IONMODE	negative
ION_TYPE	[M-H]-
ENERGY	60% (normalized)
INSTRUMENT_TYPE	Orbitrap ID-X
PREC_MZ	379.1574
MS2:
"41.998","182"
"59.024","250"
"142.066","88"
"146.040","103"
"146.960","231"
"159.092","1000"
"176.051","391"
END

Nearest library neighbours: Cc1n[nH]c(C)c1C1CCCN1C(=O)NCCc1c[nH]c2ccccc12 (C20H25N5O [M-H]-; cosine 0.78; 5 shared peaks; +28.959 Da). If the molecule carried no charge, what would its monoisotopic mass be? 380.1649. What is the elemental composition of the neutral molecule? C21H21FN4O2. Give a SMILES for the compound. O=C(NCCc1c[nH]c2ccccc12)NC1CC(=O)N(c2ccc(F)cc2)C1.
